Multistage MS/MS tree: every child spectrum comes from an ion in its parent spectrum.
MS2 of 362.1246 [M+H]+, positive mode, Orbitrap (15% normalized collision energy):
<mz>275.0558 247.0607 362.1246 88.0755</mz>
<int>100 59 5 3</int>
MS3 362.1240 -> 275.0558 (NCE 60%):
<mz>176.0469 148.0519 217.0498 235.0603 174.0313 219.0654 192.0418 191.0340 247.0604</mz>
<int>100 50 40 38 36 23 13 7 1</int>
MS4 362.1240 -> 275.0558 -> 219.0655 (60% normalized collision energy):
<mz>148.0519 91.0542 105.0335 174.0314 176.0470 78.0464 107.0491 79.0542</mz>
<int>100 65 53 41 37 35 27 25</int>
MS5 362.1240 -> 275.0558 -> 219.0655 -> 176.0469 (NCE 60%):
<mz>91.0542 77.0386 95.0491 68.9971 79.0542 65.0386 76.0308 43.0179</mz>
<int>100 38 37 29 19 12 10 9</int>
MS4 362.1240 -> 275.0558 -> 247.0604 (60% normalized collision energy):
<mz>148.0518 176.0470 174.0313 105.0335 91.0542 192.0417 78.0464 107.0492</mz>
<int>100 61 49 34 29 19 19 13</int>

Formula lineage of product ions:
C18H20NO7+ -(C4H9NO)-> C14H11O6+ -(C2O2)-> C12H11O4+ -(C2H3O)-> C10H8O3+
C18H20NO7+ -(C4H9NO)-> C14H11O6+ -(CO)-> C13H11O5+
FORMULA	C18H19NO7
SMILES	COc1cc2c(C)c(CC(=O)N3CCOCC3)c(=O)oc2c(C=O)c1O
